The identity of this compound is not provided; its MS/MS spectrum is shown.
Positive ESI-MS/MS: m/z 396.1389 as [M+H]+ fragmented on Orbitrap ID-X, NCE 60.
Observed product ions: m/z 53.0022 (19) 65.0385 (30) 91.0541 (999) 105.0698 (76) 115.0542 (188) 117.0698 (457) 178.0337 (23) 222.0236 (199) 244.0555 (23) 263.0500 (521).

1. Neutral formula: C16H16F3N7O2
2. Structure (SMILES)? C(=O)(NC(CO)Cc1ccccc1)c1nc(C)n(-c2n[nH]c(C(F)(F)F)n2)n1
